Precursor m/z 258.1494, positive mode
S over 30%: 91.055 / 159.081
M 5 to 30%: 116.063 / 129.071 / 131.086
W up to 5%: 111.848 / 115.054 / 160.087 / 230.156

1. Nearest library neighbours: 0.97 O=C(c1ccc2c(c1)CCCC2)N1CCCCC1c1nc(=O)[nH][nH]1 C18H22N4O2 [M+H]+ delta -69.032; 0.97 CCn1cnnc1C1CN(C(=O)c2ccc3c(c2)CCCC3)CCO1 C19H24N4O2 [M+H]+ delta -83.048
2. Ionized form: [M+H-CH3OH]+
3. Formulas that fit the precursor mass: C10H23N7OS (-0.5 ppm), C17H23NO3 (+1.9 ppm), C7H21F2N7O3 (+3.3 ppm), C12H24ClN5O (+4.8 ppm); 11 CHNOPSFCl formulas within 10 ppm
4. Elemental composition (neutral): C17H23NO3
5. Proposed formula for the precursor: C16H20NO2+
6. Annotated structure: COC(=O)C(NC(=O)c1ccc2c(c1)CCCC2)C(C)C
7. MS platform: Bruker timsTOF Pro 2
8. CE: stepped 20/40/60 eV
9. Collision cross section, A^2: 208.2
